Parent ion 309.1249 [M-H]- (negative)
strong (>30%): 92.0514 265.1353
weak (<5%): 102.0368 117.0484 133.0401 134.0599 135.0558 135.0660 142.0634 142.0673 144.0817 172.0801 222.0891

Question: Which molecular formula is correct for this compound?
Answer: C18H18N2O3
Question: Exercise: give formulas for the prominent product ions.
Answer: 265.1353 C17H17N2O-; 222.0891 C15H12NO-; 144.0817 C10H10N-; 92.0514 C6H6N-
Question: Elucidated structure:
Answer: C1C(C)c2ccccc2CN1C(=O)c1cc(C(=O)O)cnc1C
Question: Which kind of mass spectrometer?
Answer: Bruker timsTOF Pro 2
Question: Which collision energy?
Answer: 40 eV
Question: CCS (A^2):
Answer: 181.6
